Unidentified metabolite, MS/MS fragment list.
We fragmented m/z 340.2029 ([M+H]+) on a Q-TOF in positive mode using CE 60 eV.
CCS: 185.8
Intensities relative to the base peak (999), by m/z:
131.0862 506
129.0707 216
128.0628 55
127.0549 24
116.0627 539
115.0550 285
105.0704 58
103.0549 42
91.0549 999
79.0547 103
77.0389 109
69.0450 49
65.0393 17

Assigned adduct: [M+H]+. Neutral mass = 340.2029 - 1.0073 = 339.1956 Da.
formula_candidates=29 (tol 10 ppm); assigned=C20H25N3O2; error=+2.8 ppm; rdbe=10
Consistent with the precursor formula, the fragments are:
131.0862 C10H11+, loss of C10H15N3O2
129.0707 C10H9+, loss of C10H17N3O2
128.0628 C10H8+, loss of C10H18N3O2
116.0627 C9H8+, loss of C11H18N3O2
115.0550 C9H7+, loss of C11H19N3O2
105.0704 C8H9+, loss of C12H17N3O2
91.0549 C7H7+, loss of C13H19N3O2
79.0547 C6H7+, loss of C14H19N3O2
77.0389 C6H5+, loss of C14H21N3O2; phenyl
Rough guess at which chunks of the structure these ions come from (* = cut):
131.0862 *C1(c2cccc(C)c2)CC1
129.0707 *C1(c2cccc(C)c2)CC1
116.0627 *c1cccc(C2(*)CC2)c1
115.0550 *c1cccc(C2(*)CC2)c1
Annotation: Cc1cccc(C2(C(=O)NC3CC(Cn4cccn4)CC3O)CC2)c1, C20H25N3O2
